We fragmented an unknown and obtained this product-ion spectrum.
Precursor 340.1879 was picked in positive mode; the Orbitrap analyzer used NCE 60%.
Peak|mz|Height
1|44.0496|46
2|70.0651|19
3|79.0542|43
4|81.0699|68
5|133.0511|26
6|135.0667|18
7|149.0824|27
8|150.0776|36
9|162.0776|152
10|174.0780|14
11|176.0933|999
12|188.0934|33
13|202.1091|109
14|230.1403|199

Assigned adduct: [M+H]+. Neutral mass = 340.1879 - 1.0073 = 339.1806 Da.
5 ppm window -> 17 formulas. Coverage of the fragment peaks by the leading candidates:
C17H21N7O -0.4 ppm, 100%
C16H25N3O5 +3.5 ppm, 28%
C14H22FN7O2 -3.8 ppm, 100%
Rather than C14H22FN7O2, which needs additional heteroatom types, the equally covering C17H21N7O is selected (-0.4 ppm, RDBE 11).
Fragment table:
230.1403 C12H16N5+, loss of C5H6N2O
202.1091 C10H12N5+, loss of C7H10N2O
188.0934 C9H10N5+, loss of C8H12N2O
176.0933 C8H10N5+, loss of C9H12N2O
162.0776 C7H8N5+, loss of C10H14N2O
150.0776 C6H8N5+, loss of C11H14N2O
81.0699 C6H9+, loss of C11H13N7O
79.0542 C6H7+, loss of C11H15N7O
44.0496 C2H6N+, loss of C15H16N6O
Proposed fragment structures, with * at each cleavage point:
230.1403 *CC1CCCN(c2ncnc3c2cnn3C)C1
150.0776 *N(*)c1ncnc2c1cnn2C
Output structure Cc1cnc(OCC2CCCN(c3ncnc4c3cnn4C)C2)nc1, formula C17H21N7O.
